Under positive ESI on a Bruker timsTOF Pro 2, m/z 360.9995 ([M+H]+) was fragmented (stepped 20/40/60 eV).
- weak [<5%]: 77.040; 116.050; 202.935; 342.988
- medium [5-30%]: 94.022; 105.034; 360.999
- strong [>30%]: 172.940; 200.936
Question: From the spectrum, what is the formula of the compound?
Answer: C16H10BrFN2O2
Question: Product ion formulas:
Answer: 200.936 C7H3BrFO+, 172.940 C6H3BrF+, 94.022 C6H3F+
Question: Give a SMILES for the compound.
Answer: O=C(Nc1cc(-c2ccccc2)on1)c1cc(F)ccc1Br
